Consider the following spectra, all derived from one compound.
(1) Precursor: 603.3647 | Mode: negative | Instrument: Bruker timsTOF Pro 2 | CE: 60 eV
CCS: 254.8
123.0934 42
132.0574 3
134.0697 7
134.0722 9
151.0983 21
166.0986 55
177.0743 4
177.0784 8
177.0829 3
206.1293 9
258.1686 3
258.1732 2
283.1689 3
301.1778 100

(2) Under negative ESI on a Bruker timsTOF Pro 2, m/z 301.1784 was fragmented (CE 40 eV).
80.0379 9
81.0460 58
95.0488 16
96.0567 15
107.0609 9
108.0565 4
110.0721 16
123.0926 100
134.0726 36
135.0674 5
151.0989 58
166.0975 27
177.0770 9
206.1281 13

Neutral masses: 302.1860 from 603.3647 as [2M-H]-, 302.1857 from 301.1784 as [M-H]-.
Question: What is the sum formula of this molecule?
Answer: C15H22N6O
Question: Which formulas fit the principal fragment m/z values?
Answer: from the [2M-H]- precursor, 301.1778 C15H21N6O-; 166.0986 C8H12N3O-; 151.0983 C7H11N4-; 134.0722 C7H8N3-; 123.0934 C7H11N2-
Question: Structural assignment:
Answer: Cc1nnc2n1CC(NC(=O)c1cc(CC(C)C)n[nH]1)CC2
